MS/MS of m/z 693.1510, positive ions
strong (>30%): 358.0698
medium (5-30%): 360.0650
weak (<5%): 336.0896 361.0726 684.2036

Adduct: [2M+Na]+
Neutral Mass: 335.0803
Formula: C14H16F3NO3S
Instrument: Bruker timsTOF Pro 2
Collision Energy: 20 eV
Ccs: 239.9
